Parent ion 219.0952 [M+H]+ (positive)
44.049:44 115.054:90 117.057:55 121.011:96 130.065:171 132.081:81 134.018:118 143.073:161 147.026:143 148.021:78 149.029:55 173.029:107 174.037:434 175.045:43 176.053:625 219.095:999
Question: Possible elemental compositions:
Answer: C12H14N2S (+0.7 ppm), C11H16ClFO (+2.5 ppm), C10H16FO2P (+3.3 ppm), C9H15FN2OS (-4.5 ppm); 5 CHNOPSFCl formulas within 5 ppm
Question: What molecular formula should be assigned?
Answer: C12H14N2S
Question: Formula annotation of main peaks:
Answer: 176.053 C10H10NS+, 174.037 C10H8NS+, 173.029 C10H7NS+, 147.026 C9H7S+, 134.018 C8H6S+
Question: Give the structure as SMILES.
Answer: c1cc(N2CCNCC2)c2ccsc2c1
Question: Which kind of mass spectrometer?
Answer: Orbitrap ID-X, MSn scans merged into one pseudo-MS2
Question: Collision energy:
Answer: merged NCE 20/40/45/60
